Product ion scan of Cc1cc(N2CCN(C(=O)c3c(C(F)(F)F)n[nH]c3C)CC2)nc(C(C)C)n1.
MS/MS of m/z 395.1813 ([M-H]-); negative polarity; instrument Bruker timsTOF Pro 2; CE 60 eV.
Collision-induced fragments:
81.0152; 13.9
101.0216; 14.3
120.0199; 81.0 (C5H2N3O-)
148.0257; 86.4
149.1089; 23.7 (C9H13N2-)
150.1046; 100.0
152.0263; 35.5 (C6H3FN3O-)
164.1195; 16.1 (C9H14N3-)
176.0203; 13.4
176.1196; 28.9 (C10H14N3-)
178.0427; 16.1 (C8H5FN3O-)
179.0502; 40.7
219.1625; 13.6
319.1304; 13.5
379.1502; 97.7 (C17H18F3N6O-)
395.1808; 13.1 (C18H22F3N6O-)
